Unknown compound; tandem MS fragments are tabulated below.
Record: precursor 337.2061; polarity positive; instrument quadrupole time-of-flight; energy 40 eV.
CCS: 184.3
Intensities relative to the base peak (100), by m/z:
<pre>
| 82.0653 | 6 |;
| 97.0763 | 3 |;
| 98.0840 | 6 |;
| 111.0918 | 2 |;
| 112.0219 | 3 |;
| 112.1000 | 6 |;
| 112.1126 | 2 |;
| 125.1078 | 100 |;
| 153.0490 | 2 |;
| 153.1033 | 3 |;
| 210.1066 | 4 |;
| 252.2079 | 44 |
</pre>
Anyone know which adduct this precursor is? [M+H]+. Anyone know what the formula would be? C17H28N4OS. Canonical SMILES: CC(c1nccs1)N1CCN(CC(=O)N2CCCCC2C)CC1. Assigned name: 1-(2-methylpiperidin-1-yl)-2-{4-[1-(1,3-thiazol-2-yl)ethyl]piperazin-1-yl}ethan-1-one.
